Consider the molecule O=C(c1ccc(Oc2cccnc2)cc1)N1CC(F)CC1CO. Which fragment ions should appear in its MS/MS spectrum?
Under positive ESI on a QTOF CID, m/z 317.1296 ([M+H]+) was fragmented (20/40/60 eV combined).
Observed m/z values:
m/z | Abund
----- | -----
102.0718 | 4
115.0548 | 10
141.0580 | 10
142.0660 | 11
170.0609 | 6
171.0685 | 3
198.0562 | 100
317.1298 | 13
Ion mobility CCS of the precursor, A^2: 179.5
